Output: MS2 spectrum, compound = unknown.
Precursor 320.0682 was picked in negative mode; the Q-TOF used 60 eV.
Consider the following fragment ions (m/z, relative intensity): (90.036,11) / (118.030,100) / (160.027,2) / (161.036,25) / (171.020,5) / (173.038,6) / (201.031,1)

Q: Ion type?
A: [M-H]-
Q: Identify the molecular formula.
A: C17H11N3O4
Q: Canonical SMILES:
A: N#Cc1ccc(OCC(=O)Nc2cccc3c2C(=O)NC3=O)cc1
